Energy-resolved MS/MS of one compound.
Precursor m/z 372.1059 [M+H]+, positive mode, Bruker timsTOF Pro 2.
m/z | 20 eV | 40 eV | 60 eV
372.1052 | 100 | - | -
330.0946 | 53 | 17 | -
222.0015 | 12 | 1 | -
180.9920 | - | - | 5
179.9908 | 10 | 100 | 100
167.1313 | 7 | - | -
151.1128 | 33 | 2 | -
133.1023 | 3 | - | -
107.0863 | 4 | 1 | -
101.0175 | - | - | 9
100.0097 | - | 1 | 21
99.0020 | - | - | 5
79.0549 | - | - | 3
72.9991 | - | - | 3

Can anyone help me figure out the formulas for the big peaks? 330.0946 C13H20N3O3S2+; 151.1128 C10H15O+; 100.0097 C3H4N2S+. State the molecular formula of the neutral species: C15H21N3O4S2. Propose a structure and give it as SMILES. CC(=O)Nc1ncc(S(=O)(=O)NC2C3CCOC3C23CCCC3)s1. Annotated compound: N-[5-({4-oxaspiro[bicyclo[3.2.0]heptane-6,1'-cyclopentan]-7-yl}sulfamoyl)-1,3-thiazol-2-yl]acetamide.
